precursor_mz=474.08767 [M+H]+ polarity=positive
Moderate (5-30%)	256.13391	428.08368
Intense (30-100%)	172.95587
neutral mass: 473.0797
formula: C24H21Cl2NO5
fragments: 428.08368 C23H20Cl2NO3+, 256.13391 C16H18NO2+, 172.95587 C7H3Cl2O+
neutral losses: CH2O2 (formic acid (or H2O + CO)) to 428.08368
class: Organic acids and derivatives > Carboxylic acids and derivatives > Amino acids, peptides, and analogues
smiles: COc1cccc(OC)c1-c1ccc(CC(NC(=O)c2c(Cl)cccc2Cl)C(=O)O)cc1
instrument: Orbitrap ID-X
collision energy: NCE 20
